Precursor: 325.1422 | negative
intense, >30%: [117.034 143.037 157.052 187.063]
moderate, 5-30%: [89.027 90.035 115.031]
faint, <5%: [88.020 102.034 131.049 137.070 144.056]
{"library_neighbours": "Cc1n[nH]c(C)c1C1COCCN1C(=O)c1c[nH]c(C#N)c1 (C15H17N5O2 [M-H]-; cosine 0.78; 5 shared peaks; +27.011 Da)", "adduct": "[M-H]-", "neutral_mass": "326.1491", "formula": "C16H18N6O2", "smiles": "Cc1n[nH]c(C)c1C1COCCN1C(=O)c1ccc2[nH]nnc2c1", "name": "5-[3-(3,5-dimethyl-1H-pyrazol-4-yl)morpholine-4-carbonyl]-1H-1,2,3-benzotriazole", "instrument": "Bruker timsTOF Pro 2", "collision_energy": "60 eV", "ccs": "180.7"}
